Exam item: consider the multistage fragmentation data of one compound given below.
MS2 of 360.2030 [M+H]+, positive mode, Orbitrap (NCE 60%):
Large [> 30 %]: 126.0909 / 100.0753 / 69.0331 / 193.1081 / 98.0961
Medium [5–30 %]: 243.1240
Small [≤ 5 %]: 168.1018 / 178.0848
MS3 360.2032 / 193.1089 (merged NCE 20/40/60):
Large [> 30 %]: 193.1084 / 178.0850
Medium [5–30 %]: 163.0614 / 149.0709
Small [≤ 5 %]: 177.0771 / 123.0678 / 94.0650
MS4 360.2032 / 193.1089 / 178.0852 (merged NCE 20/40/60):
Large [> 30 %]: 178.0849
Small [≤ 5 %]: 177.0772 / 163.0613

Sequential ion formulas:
C18H26N5O3+, minus C9H13NO2 gives C9H13N4O+, minus CH3 gives C8H10N4O+
{"formula": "C18H25N5O3", "smiles": "Cc1cc2c(c(NC(=O)CC(C)N3CCCCC3=O)nn2C)c(=O)n1C"}
